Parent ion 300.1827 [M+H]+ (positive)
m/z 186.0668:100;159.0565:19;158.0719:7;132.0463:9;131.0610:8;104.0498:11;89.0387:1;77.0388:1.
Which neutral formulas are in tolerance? C16H21N5O (+2.7 ppm), C15H26ClN3O (-3.4 ppm), C12H27ClFN3O2 (-7.2 ppm); 15 CHNOPSFCl formulas within 10 ppm
Formula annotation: C16H21N5O
Deduced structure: CNC1CCN(C(=O)c2ccc(-n3cncn3)c(C)c2)CC1
State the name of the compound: N-methyl-1-[3-methyl-4-(1H-1,2,4-triazol-1-yl)benzoyl]piperidin-4-amine
Instrument: Bruker timsTOF Pro 2
CE: 40 eV
CCS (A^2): 179.8
